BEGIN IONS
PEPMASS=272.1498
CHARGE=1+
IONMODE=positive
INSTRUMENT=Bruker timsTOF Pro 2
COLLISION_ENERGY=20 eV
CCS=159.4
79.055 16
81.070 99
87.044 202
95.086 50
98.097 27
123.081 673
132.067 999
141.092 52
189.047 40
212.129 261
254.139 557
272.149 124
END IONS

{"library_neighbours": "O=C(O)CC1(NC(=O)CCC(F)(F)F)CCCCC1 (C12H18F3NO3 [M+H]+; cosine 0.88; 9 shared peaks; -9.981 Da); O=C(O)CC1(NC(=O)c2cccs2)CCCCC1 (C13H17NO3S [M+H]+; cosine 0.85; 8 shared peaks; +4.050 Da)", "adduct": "[M+H]+", "formula": "C13H21NO5", "precursor_ion": "C13H22NO5+", "smiles": "O=C(O)CC1(NC(=O)C2COCCO2)CCCCC1"}
